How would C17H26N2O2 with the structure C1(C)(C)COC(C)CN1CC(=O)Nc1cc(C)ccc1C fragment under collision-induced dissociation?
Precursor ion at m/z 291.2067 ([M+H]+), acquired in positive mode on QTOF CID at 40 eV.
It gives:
30-100%	70.0656 [C4H8N+] 122.0970 [C8H12N+] 142.1235 [C8H16NO+]
5-30%	72.0813 [C4H10N+] 85.0650 [C5H9O+] 86.0604 [C4H8NO+] 134.0975 [C9H12N+] 162.1282
